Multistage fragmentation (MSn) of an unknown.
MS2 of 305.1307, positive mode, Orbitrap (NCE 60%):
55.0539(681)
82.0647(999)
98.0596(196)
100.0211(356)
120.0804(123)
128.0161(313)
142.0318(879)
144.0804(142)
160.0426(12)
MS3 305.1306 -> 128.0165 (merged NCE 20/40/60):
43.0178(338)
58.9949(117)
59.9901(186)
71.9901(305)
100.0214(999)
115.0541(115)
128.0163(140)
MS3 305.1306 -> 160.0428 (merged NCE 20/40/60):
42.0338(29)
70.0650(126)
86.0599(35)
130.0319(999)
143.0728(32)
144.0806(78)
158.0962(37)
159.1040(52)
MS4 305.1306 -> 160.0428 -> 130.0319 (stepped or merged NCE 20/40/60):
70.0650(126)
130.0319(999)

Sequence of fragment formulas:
C16H21N2O2S+ -(C11H15NO)-> C5H6NOS+
Adduct: [M+H]+
Formula: C16H20N2O2S
Smiles: CCc1cccc(C)c1NC(=O)CSc1nc(C)c(C)o1
